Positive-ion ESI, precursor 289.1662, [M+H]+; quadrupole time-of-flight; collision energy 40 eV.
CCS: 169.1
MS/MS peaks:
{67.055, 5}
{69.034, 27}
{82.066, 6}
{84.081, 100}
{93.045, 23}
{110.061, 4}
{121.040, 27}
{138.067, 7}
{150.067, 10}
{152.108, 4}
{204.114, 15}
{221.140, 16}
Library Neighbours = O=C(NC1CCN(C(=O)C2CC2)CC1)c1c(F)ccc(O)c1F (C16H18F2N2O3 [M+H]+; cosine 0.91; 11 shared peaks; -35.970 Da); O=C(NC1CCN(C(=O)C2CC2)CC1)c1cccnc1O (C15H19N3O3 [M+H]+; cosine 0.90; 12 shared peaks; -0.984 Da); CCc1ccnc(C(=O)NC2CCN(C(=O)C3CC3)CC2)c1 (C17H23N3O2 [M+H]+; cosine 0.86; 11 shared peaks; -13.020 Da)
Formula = C15H20N4O2
Rdbe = 8
Smiles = Cc1cnc(C(=O)NC2CCN(C(=O)C3CC3)CC2)cn1
